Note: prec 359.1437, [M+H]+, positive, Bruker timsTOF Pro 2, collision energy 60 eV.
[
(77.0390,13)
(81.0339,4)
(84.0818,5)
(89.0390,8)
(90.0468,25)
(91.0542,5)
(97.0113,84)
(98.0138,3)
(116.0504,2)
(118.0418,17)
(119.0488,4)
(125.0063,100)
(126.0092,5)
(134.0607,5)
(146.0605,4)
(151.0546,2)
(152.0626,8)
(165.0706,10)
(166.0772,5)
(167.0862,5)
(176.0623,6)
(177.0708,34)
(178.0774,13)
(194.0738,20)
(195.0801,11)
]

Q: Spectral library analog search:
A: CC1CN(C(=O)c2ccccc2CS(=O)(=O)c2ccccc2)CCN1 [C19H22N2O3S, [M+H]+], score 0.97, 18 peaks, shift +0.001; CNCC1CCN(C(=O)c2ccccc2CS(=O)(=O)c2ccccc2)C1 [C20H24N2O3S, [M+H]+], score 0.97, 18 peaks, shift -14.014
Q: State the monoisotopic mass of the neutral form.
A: 358.1351
Q: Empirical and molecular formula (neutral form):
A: C19H22N2O3S
Q: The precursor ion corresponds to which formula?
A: C19H23N2O3S+
Q: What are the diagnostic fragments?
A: 91.0542 = benzyl/tropylium, 84.0818 = tetrahydropyridinium (piperidine type), 77.0390 = phenyl
Q: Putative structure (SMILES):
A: NC1CCCN(C(=O)c2ccccc2CS(=O)(=O)c2ccccc2)C1
